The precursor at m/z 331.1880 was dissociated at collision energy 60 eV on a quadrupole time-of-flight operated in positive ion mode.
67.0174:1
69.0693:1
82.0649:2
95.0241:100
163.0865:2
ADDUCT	[M+H]+
FORMULA	C16H22N6O2
FRAGMENTS	95.0241 C4H3N2O+
RDBE	9
SMILES	O=C(c1ccn(C2CCCC2)n1)N1CCC(O)(Cn2ccnn2)C1
NAME	1-(1-cyclopentyl-1H-pyrazole-3-carbonyl)-3-[(1H-1,2,3-triazol-1-yl)methyl]pyrrolidin-3-ol
